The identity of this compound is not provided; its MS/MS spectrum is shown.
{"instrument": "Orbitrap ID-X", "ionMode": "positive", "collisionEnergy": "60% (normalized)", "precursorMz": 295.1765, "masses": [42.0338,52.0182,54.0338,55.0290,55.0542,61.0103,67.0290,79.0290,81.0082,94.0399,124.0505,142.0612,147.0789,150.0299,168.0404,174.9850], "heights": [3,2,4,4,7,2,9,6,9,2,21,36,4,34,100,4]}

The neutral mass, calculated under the [M+H]+ assumption, is 295.1765 - 1.0073 = 294.1692 Da.
Formula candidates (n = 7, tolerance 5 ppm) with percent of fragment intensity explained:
C14H22N4O3 +0.1 ppm, 98%
C12H24F2N4S +0.8 ppm, 53%
C8H23N8O2P +3.6 ppm, 28%
Anyone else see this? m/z 142.0612 fits C5H8N3O2+ from C14H22N4O3 but nothing from C12H24F2N4S.
Formula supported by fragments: C14H22N4O3, +0.1 ppm, RDBE 6.
Product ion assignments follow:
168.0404 C6H6N3O3+, loss of C8H17N
150.0299 C6H4N3O2+, loss of C8H19NO
142.0612 C5H8N3O2+, loss of C9H15NO
124.0505 C5H6N3O+, loss of C9H17NO2
79.0290 C4H3N2+, loss of C10H20N2O3
55.0542 C4H7+, loss of C10H16N4O3
55.0290 C2H3N2+, loss of C12H20N2O3
Product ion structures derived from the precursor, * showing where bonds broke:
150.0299 *C(=O)Nc1cc(C(*)=O)nn1C
79.0290 *c1cc(*)n(C)n1
55.0542 *CC1(*)CC1
Spectrum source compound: COC(=O)c1cc(NC(=O)NCC2(C(C)C)CC2)n(C)n1, C14H22N4O3.
